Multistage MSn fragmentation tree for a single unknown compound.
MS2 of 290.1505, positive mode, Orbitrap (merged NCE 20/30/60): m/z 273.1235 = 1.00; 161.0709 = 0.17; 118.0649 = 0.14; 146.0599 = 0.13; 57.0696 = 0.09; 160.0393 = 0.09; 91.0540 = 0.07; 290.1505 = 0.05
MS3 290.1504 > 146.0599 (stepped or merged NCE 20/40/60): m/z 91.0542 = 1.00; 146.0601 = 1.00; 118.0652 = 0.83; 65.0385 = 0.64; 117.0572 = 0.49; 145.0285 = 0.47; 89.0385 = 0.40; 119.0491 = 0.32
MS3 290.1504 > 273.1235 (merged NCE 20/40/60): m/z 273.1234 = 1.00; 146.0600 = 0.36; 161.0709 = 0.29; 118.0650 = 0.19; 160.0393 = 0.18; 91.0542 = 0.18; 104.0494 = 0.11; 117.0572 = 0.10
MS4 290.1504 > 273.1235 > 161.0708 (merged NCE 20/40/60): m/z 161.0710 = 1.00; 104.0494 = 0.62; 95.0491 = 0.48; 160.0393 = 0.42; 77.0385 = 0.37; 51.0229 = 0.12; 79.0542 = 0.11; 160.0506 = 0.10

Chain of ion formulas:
C15H20N3O3+ -(C6H12N2O2)-> C9H8NO+
C15H20N3O3+ -(H3N)-> C15H17N2O3+ -(C6H8O2)-> C9H9N2O+
Which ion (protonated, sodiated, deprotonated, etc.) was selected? [M+H]+. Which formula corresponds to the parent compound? C15H19N3O3. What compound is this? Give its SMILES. Cc1ccc(C(N)=O)cc1N1C(=O)CN(CC(C)C)C1=O.
